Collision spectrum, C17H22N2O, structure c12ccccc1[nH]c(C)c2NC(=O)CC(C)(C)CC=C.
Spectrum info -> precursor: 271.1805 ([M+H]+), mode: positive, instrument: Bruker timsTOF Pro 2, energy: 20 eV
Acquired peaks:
+++, 30-100%: 130.066 [C9H8N+], 147.092 [C9H11N2+], 271.181 [C17H23N2O+] | ++, 5-30%: 125.096 [C8H13O+], 145.076 [C9H9N2+] | +, 0-5%: 83.086 [C6H11+], 97.101 [C7H13+], 173.072 [C10H9N2O+]
